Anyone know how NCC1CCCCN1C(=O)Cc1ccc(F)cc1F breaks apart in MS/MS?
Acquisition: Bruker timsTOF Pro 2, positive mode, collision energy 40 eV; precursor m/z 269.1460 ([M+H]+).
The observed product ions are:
	127.0359(100)
	98.0971(68)
	252.1205(41)
	81.0707(19)
	79.0551(13)
	172.0576(3)
	77.0391(2)
